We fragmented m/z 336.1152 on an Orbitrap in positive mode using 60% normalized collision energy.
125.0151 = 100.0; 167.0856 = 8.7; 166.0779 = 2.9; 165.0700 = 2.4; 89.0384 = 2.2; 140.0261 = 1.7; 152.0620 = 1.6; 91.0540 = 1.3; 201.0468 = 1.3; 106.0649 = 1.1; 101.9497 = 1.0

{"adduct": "[M+H]+", "neutral_mass": "335.1077", "formula": "C21H18ClNO", "precursor_ion": "C21H19ClNO+", "fragments": "167.0856 C13H11+, 125.0151 C7H6Cl+", "smiles": "O=C(NCc1ccccc1Cl)C(c1ccccc1)c1ccccc1"}
